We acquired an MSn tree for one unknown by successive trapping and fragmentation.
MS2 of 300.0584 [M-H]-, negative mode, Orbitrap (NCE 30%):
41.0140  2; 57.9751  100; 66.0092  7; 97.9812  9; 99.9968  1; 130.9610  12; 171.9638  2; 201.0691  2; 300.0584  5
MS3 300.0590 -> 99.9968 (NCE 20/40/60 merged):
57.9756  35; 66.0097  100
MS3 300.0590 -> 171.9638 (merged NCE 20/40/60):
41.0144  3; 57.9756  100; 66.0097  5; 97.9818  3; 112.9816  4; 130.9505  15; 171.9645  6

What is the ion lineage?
C10H14N5O2S2- -(C8H12N2O2S)-> C2H2N3S-
C10H14N5O2S2- -(C6H12N2O)-> C4H2N3OS2-
Q: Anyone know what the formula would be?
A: C10H15N5O2S2
Q: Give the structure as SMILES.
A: C1CN(C(=O)CSc2nnc(N)s2)CCC1C(N)=O
Q: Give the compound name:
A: 1-{[(5-amino-1,3,4-thiadiazol-2-yl)sulfanyl]acetyl}piperidine-4-carboxamide
